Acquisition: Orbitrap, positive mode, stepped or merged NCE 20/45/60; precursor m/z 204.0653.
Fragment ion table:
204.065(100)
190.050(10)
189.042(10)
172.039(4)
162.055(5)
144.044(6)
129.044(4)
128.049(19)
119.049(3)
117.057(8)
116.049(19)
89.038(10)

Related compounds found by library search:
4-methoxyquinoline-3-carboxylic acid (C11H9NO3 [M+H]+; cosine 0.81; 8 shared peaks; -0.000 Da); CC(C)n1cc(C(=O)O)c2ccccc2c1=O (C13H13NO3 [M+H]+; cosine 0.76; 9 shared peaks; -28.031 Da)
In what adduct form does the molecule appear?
[M+H]+
Mass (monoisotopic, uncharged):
203.0582
Which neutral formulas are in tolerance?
C9H11F2NS (0.0 ppm), C11H9NO3 (-1.1 ppm), C6H10ClN5O (+3.1 ppm), C5H10N5O2P (+4.0 ppm)
Formula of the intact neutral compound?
C11H9NO3
Assign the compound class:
Organoheterocyclic compounds > Quinolines and derivatives
Molecular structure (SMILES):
c1cccc2nc(OC)cc(C(=O)O)c12
